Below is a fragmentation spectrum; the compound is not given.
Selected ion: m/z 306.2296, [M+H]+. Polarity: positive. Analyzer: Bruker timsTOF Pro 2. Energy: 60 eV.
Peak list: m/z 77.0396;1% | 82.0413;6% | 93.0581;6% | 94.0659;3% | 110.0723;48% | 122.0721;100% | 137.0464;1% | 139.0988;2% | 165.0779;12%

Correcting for [M+H]+, the parent compound comes out at 306.2296 - 1.0073 = 305.2223 Da.
10 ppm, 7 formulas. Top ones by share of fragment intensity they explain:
C13H28FN5O2 -1.2 ppm, 100%
C16H27N5O +2.5 ppm, 100%
C14H32N3O2P -2.9 ppm, 98%
C16H35NS2 +4.0 ppm, 7%
Result: C16H27N5O (+2.5 ppm, RDBE 6). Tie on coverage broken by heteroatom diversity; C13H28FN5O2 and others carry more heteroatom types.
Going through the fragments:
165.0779 C7H9N4O+, loss of C9H19N
122.0721 C6H8N3+, loss of C10H20N2O
110.0723 C5H8N3+, loss of C11H20N2O
93.0581 C6H7N+, loss of C10H21N4O
82.0413 C3H4N3+, loss of C13H24N2O
Pretty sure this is 3-{[1-(2-methylpropyl)cyclobutyl]methyl}-1-({5H,6H,7H-pyrrolo[2,1-c][1,2,4]triazol-3-yl}methyl)urea, C16H27N5O, SMILES CC(C)CC1(CNC(=O)NCc2nnc3n2CCC3)CCC1.
Alternative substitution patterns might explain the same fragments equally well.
